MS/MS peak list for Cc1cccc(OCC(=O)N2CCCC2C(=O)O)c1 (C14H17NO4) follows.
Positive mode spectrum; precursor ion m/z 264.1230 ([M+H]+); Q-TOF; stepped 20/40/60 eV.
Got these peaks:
strong (>30%): 91.055 [C7H7+] 121.066 [C8H9O+] 190.124 [C12H16NO+] 218.119 [C13H16NO2+]
medium (5-30%): 70.067 [C4H8N+] 77.040 [C6H5+] 93.071 [C7H9+] 100.076 [C5H10NO+] 128.071 [C6H10NO2+] 264.124 [C14H18NO4+]
weak (<5%): 112.077 [C6H10NO+] 156.066 [C7H10NO3+]
CCS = 163.1
